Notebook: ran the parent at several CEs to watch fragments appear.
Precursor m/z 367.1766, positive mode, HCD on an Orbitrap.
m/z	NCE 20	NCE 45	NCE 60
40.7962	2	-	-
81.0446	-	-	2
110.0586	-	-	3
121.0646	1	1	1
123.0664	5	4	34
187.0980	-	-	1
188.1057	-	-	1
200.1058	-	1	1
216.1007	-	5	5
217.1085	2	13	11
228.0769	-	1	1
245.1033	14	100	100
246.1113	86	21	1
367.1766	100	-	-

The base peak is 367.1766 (C20H23N4O3+) when the collision energy is low and 245.1033 (C12H13N4O2+) when it is high.
Adduct: [M+H]+
Formula: C20H22N4O3
Class: Phenol ethers / Anisoles
Smiles: COc1ccc(COc2ccc(Cc3cnc(N)nc3N)cc2OC)cc1
